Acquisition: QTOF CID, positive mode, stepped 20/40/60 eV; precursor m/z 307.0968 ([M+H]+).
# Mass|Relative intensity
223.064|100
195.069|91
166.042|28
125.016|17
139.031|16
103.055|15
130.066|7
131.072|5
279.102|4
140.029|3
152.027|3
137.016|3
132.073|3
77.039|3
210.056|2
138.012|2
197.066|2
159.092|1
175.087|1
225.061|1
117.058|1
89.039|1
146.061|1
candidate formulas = C14H15ClN4O2 (+3.8 ppm), C9H12F6N4O (-6.6 ppm), C10H13F3N6S (+6.8 ppm); 62 CHNOPSFCl formulas within 10 ppm
formula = C14H15ClN4O2
precursor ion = C14H16ClN4O2+
fragments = 279.102 C13H16ClN4O+; 223.064 C11H12ClN2O+; 195.069 C10H12ClN2+; 166.042 C9H9ClN+; 131.072 C9H9N+; 130.066 C9H8N+; 125.016 C7H6Cl+
neutral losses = CO (carbon monoxide) to 279.102
smiles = Cc1noc(CN2CCNC(=O)C2c2ccccc2Cl)n1
